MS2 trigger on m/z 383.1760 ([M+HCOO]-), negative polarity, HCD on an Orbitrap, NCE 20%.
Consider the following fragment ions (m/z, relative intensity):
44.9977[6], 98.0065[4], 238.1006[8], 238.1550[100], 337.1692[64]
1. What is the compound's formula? C16H26N4O2S
2. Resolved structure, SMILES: CC(C)(C)NC(=O)N1CCC(CNC(=O)Nc2cccs2)CC1
